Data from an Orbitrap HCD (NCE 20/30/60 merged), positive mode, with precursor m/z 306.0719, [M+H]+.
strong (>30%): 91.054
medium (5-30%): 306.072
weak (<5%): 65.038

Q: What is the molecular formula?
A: C16H16ClNOS
Q: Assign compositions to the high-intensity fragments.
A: 91.054 C7H7+
Q: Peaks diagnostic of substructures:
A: 91.054 = benzyl/tropylium
Q: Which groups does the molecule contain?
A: amide, thioether, benzene ring, aryl chloride
Q: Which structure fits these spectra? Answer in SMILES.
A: CN(Cc1ccccc1)C(=O)CSc1ccc(Cl)cc1
